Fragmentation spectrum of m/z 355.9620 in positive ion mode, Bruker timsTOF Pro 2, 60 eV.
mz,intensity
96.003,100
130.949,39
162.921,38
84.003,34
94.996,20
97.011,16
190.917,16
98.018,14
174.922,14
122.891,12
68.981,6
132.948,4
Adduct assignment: [M+H]+. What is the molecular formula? C10H14BrNO4S2. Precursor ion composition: C10H15BrNO4S2+. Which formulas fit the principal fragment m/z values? 162.921 C4H4BrS+; 96.003 C5H4S+; 94.996 C5H3S+. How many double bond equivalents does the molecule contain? 4. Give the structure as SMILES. CCCN(CC(=O)O)S(=O)(=O)c1sc(C)cc1Br.
